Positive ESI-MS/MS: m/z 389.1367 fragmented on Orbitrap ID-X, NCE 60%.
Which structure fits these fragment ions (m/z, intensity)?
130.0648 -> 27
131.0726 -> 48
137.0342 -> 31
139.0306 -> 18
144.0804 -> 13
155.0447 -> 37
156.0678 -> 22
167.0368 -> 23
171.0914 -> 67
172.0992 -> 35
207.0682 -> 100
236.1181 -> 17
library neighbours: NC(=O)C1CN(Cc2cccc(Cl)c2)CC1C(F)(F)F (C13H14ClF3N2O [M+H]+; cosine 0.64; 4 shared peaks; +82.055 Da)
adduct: [M+H]+
formula: C19H21ClN4O3
fragments: 207.0682 C11H12ClN2+; 172.0992 C11H12N2+; 171.0914 C11H11N2+; 155.0447 C6H7N2O3+; 137.0342 C6H5N2O2+
smiles: CCOC(=O)C1=C(C)NC(=O)NC1c1c(C)nn(-c2ccc(C)cc2)c1Cl
